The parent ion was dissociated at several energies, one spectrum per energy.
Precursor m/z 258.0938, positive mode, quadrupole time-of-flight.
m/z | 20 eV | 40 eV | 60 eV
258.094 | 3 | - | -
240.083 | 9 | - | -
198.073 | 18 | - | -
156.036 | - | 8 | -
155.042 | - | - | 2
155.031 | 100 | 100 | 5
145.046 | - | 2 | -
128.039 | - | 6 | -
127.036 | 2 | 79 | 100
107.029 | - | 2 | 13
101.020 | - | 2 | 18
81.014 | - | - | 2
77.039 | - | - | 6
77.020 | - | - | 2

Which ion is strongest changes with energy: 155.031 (C8H5F2O+) at the low end, 127.036 (C7H5F2+) at the high end.
{"adduct": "[M+H]+", "fragments": "198.073 C10H10F2NO+; 155.031 C8H5F2O+; 127.036 C7H5F2+; 107.029 C7H4F+", "formula": "C12H13F2NO3", "smiles": "CN(CCC(=O)O)C(=O)c1ccc(C(F)F)cc1", "name": "3-{1-[4-(difluoromethyl)phenyl]-N-methylformamido}propanoic acid"}
